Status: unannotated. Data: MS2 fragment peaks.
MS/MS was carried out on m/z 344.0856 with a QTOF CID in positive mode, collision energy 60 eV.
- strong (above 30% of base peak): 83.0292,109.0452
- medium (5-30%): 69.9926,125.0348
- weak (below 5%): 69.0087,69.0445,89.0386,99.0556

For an [M+H]+ ion, the uncharged species has mass 344.0856 - 1.0073 = 343.0783 Da.
Elemental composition C14H12F3N3O4 (+1.0 ppm, RDBE 9), picked from 91 formulas within 10 ppm.
Sub-formulas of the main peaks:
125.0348 C5H5N2O2+, loss of C9H8F3NO2
89.0386 C7H5+, loss of C7H8F3N3O4
69.9926 C2NO2+, loss of C12H13F3N2O2
Formula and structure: C14H12F3N3O4; Cc1cc(NC(=O)C(=O)NCc2ccccc2OC(F)(F)F)no1
